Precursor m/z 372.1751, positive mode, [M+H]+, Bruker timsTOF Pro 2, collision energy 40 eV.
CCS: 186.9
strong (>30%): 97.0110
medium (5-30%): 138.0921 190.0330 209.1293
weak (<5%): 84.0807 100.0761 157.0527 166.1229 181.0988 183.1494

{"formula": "C20H25N3O2S", "smiles": "O=C(c1cccn1Cc1cccs1)N1CCC(N2CCCCC2=O)CC1"}
